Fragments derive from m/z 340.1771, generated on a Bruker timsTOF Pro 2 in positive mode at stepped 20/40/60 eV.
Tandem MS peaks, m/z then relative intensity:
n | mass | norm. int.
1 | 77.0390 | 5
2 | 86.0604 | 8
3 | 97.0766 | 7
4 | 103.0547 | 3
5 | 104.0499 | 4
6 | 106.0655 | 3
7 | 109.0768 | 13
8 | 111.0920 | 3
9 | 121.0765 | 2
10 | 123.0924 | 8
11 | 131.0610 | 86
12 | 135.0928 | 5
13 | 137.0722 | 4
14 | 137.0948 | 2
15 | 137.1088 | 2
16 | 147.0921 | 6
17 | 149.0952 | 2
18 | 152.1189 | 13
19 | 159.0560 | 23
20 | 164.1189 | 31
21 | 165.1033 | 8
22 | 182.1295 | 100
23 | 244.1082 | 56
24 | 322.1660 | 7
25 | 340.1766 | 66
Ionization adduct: [M+H]+. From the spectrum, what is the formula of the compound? C18H21N5O2. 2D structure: Cc1nn(C)cc1C1OCCC1NC(=O)Cc1ccc2cn[nH]c2c1.
